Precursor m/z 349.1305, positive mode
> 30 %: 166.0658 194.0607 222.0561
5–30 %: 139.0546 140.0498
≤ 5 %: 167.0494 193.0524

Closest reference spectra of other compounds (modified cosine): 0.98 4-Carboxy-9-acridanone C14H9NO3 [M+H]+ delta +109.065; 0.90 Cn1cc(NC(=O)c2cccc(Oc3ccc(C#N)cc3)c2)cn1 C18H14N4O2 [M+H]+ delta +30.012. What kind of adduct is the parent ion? [M+H]+. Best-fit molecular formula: C19H16N4O3. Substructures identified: amide, nitrile, benzene ring. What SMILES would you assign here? Cc1nc(CN(C)C(=O)c2cccc(Oc3ccc(C#N)cc3)c2)no1. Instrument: Bruker timsTOF Pro 2. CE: 40 eV. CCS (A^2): 189.7.
